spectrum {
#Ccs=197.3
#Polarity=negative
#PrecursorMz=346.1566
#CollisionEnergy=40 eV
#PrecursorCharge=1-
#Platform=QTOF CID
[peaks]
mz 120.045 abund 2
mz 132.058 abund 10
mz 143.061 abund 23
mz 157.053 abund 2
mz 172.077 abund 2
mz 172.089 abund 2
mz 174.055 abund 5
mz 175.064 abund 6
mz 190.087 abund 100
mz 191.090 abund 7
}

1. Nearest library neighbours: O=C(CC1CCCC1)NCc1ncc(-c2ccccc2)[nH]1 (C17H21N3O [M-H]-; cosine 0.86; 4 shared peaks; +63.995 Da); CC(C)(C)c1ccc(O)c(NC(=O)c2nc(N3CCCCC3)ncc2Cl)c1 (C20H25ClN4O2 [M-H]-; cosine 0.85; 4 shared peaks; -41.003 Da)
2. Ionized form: [M-H]-
3. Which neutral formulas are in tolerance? C21H21N3O2 (+1.4 ppm), C12H27ClFN3O5 (+4.5 ppm), C9H18F5N9 (+9.6 ppm); 51 CHNOPSFCl formulas within 10 ppm
4. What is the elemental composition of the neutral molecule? C21H21N3O2
5. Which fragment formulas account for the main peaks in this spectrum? 190.087 C11H12NO2-; 175.064 C10H9NO2-; 174.055 C10H8NO2-; 143.061 C9H7N2-; 132.058 C7H6N3-
6. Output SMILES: COc1ccc(C2CC2C(=O)NCc2ncc(-c3ccccc3)[nH]2)cc1
